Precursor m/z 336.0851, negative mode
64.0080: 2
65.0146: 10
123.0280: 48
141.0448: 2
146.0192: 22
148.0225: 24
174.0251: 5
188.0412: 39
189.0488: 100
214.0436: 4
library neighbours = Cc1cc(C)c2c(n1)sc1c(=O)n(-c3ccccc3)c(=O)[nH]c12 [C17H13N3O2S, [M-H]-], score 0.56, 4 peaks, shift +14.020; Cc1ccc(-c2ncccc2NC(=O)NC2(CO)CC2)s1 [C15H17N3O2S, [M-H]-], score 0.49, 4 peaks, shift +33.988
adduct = [M-H]-
formula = C15H19N3O2S2
smiles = Cc1nc(NC(=O)NC(C)CS(C)=O)sc1-c1ccccc1
name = 3-(1-methanesulfinylpropan-2-yl)-1-(4-methyl-5-phenyl-1,3-thiazol-2-yl)urea
instrument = Bruker timsTOF Pro 2
collision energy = 40 eV
ccs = 185.4
